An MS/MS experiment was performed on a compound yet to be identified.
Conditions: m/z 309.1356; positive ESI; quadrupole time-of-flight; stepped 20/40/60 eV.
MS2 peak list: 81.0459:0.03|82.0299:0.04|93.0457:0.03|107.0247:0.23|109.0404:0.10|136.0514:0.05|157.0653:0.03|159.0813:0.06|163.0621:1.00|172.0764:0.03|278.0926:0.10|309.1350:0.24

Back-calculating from [M+H]+, 309.1356 - 1.0073 yields a neutral mass of 308.1283 Da.
formula_candidates=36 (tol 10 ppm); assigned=C17H16N4O2; error=+3.2 ppm; rdbe=12
What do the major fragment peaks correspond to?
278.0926 C16H12N3O2+, loss of CH5N
163.0621 C7H7N4O+, loss of C10H10O
159.0813 C11H11O+, loss of C6H6N4O
157.0653 C11H9O+, loss of C6H8N4O
136.0514 C6H6N3O+, loss of C11H11NO
Fragment-to-structure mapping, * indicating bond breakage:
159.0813 *CC=C(CC*)c1ccc(O)cc1
157.0653 *CC=C(CC*)c1ccc(O)cc1
136.0514 *c1ncnc2onc(C)c12
Final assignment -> 4-(1-{3-methyl-[1,2]oxazolo[5,4-d]pyrimidin-4-yl}-1,2,3,6-tetrahydropyridin-4-yl)phenol, C17H16N4O2, c1(C)noc2ncnc(N3CC=C(c4ccc(O)cc4)CC3)c12
Other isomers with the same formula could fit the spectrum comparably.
